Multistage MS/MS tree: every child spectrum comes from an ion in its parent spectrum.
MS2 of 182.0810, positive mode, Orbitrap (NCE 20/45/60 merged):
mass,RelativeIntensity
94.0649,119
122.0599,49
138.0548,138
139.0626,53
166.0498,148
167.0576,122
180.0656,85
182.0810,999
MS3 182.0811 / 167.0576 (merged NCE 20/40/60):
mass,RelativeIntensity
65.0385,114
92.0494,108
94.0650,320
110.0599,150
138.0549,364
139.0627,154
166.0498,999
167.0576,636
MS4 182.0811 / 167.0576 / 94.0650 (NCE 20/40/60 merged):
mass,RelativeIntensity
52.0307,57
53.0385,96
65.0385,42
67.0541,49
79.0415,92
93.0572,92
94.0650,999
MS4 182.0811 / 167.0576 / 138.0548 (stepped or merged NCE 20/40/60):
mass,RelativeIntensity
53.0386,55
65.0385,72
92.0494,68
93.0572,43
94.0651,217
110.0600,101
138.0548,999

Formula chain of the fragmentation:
C9H12NO3+, minus CH3 gives C8H9NO3+, minus C2HO3 gives C6H8N+
C9H12NO3+, minus CH3 gives C8H9NO3+, minus CHO gives C7H8NO2+
- Note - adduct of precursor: [M+H]+
- Candidate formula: C9H11NO3
- Predicted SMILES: c1(=O)c(CC)cc(C(=O)O)cn1C
- What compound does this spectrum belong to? 5-ethyl-1-methyl-6-oxo-1,6-dihydropyridine-3-carboxylic acid
